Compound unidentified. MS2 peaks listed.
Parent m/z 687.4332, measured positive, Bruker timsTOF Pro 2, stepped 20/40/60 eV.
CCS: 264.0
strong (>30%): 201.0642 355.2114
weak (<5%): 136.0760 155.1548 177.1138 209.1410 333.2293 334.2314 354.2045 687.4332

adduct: [2M+Na]+
formula: C18H28N4O2
smiles: Cc1ccc(CNC(=O)N2CCN(C3CC3)CC(C)C2)c(=O)n1C
